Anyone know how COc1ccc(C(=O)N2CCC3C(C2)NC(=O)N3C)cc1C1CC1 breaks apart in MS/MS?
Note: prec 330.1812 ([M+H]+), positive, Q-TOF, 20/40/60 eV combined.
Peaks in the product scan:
strong (>30%): 175.0765 [C11H11O2+]
medium (5-30%): 132.0573 115.0547 [C9H7+] 91.0548 [C7H7+]
weak (<5%): 330.1818 [C18H24N3O3+] 147.0817 [C10H11O+] 131.0500 [C9H7O+] 117.0706 [C9H9+] 104.0627 [C8H8+]
Ion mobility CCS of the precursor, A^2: 179.4
